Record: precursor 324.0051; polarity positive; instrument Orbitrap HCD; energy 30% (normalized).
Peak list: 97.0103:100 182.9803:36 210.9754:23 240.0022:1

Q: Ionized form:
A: [M+H]+
Q: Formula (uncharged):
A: C14H14BrNOS
Q: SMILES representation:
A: O=C(CCc1ccccc1Br)NCc1ccsc1
